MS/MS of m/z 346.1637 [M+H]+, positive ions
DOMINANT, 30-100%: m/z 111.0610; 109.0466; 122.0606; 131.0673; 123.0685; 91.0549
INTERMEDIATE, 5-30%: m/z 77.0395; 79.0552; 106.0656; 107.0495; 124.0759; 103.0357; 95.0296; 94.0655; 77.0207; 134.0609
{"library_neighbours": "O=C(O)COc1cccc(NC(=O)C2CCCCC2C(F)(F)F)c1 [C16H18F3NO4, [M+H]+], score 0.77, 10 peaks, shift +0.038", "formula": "C17H22F3NO3", "name": "rac-(1R,2R)-N-[4-(2-hydroxyethoxy)-3-methylphenyl]-2-(trifluoromethyl)cyclohexane-1-carboxamide", "smiles": "Cc1cc(NC(=O)C2CCCCC2C(F)(F)F)ccc1OCCO", "instrument": "Bruker timsTOF Pro 2", "collision_energy": "60 eV"}
